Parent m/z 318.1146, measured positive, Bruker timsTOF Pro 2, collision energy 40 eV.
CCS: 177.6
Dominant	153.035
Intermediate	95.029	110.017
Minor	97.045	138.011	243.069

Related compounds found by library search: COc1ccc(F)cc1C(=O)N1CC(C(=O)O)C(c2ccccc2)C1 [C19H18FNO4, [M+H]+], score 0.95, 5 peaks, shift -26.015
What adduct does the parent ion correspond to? [M+H]+
Theoretical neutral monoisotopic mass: 317.1063
Formulas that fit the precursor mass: C8H18F2N5O4P (+2.8 ppm), C11H24ClNO5S (+3.0 ppm), C17H16FNO4 (+3.1 ppm), C11H18F3NO6 (-4.1 ppm), C15H13F2N5O (-4.7 ppm); 51 CHNOPSFCl formulas within 10 ppm
Molecular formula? C17H16FNO4
For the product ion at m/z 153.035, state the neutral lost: C9H11NO2
Which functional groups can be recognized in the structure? ester, amide, methoxy, benzene ring, aryl fluoride
Enter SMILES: COC(=O)c1cc(C)cc(NC(=O)c2cc(F)ccc2OC)c1
